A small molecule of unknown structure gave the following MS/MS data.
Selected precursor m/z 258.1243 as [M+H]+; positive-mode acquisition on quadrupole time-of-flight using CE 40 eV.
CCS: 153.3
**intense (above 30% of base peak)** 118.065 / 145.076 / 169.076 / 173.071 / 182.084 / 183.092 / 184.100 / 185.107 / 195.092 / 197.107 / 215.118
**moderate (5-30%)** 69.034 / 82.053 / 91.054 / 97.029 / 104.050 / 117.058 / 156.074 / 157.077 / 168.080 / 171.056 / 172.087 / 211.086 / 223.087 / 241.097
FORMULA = C14H15N3O2
SMILES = NC(=O)C1CCOC1c1nccn1-c1ccccc1
NAME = (2R,3R)-2-(1-phenyl-1H-imidazol-2-yl)oxolane-3-carboxamide
